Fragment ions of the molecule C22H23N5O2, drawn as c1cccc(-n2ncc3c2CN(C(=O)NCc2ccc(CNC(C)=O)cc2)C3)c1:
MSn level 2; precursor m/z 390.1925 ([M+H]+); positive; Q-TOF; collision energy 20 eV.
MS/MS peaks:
m/z (Th)	norm. int.	ion
120.081	0.064	C8H10N+
157.077	0.184	C10H9N2+
159.092	0.047	C10H11N2+
162.092	0.527	C10H12NO+
169.076	0.022	C11H9N2+
171.092	0.068	C11H11N2+
184.087	0.024	C11H10N3+
186.103	1.000	C11H12N3+
212.082	0.088	C12H10N3O+
229.109	0.043	C12H13N4O+
259.124	0.049
288.150	0.040
302.129	0.045	C19H16N3O+
318.161	0.027
331.156	0.230	C20H19N4O+
390.193	0.339	C22H24N5O2+
